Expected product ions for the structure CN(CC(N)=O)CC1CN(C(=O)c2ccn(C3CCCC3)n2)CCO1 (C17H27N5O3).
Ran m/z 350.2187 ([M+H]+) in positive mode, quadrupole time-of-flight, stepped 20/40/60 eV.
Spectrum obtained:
strong (>30%): 350.2196 95.0245
medium (5-30%): 305.1975 262.1557 206.1288 163.0873 127.0873
weak (<5%): 84.0808
